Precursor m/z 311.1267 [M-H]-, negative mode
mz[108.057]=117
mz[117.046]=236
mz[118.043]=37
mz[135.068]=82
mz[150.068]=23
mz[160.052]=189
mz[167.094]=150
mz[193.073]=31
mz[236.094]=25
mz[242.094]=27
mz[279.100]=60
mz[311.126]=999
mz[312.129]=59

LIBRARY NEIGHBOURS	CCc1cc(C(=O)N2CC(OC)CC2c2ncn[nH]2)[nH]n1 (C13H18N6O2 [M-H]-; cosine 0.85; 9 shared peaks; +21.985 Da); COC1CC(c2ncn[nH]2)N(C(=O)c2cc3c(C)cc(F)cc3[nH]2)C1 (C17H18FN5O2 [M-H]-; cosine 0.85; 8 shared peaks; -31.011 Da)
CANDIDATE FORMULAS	C10H19F3N6S (-1.4 ppm), C15H16N6O2 (+1.6 ppm), C14H29ClOS2 (-2.8 ppm), C16H25O2PS (+8.6 ppm); 42 CHNOPSFCl formulas within 10 ppm
FORMULA	C15H16N6O2
FRAGMENTS	279.100 C14H11N6O-, 193.073 C8H9N4O2-, 167.094 C7H11N4O-, 160.052 C8H6N3O-, 135.068 C6H7N4-, 118.043 C6H4N3-, 117.046 C7H5N2-, 108.057 C5H6N3-
GROUPS	amide, methoxy, benzene ring, pyrrolidine, pyrazole
SMILES	COC1CC(c2ncn[nH]2)N(C(=O)c2n[nH]c3ccccc23)C1
INSTRUMENT	Bruker timsTOF Pro 2
COLLISION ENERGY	stepped 20/40/60 eV
CCS	171.6
